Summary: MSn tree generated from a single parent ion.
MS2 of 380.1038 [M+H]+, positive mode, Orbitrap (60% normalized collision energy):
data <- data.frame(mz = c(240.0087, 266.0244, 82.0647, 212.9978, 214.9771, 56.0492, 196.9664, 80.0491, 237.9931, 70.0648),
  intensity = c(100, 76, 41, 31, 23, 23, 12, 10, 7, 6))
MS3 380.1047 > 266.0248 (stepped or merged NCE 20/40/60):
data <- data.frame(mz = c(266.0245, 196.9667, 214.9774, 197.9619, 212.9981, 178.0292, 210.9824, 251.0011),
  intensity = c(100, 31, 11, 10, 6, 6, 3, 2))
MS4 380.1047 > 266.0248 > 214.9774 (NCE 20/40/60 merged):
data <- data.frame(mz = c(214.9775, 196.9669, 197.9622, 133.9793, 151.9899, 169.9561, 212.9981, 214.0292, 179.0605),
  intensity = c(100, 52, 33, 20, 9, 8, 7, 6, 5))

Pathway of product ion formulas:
C17H20Cl2N5O+ -(C5H10N2O)-> C12H10Cl2N3+
Anyone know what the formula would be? C17H19Cl2N5O
Candidate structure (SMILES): O=C(CN1CCN(c2cnc3cc(Cl)c(Cl)cc3n2)CC1)NC1CC1
